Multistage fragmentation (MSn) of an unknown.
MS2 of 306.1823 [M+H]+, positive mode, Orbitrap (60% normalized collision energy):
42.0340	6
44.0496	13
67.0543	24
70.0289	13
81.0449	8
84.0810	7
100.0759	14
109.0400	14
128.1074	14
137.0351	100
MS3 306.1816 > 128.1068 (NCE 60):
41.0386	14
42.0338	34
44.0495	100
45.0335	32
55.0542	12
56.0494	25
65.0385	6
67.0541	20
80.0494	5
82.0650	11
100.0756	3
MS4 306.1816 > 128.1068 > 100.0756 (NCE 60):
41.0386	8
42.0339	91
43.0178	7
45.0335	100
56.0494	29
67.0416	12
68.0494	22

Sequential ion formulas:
C16H24N3O3+ -(C9H10N2O2)-> C7H14NO+ -(C2H4)-> C5H10NO+
Formula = C16H23N3O3
Smiles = CC(C)Oc1ncccc1NC(=O)N1CCOCC2(CC2)C1
